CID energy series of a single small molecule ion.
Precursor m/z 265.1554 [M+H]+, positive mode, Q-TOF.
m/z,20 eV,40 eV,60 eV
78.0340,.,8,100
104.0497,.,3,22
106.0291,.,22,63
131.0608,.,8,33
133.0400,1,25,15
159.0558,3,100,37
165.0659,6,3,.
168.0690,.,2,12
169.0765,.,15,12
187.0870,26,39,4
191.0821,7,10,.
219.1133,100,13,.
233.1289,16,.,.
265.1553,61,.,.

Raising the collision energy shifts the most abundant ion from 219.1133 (C12H15N2O2+) to 78.0340 (C5H4N+).
Fragments: 233.1289 C13H17N2O2+; 219.1133 C12H15N2O2+; 191.0821 C10H11N2O2+; 187.0870 C11H11N2O+; 169.0765 C11H9N2+; 168.0690 C11H8N2+; 159.0558 C9H7N2O+; 133.0400 C7H5N2O+
Formula: C14H20N2O3
Smiles: CCOC1CCCN(c2ncccc2C(=O)OC)C1
